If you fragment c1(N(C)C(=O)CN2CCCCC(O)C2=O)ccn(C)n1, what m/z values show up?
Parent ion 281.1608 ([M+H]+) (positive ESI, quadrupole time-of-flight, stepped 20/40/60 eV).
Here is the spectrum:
over 30%: [142.087	170.082]
5 to 30%: [70.066	114.092]
Ion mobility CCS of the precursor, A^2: 158.9
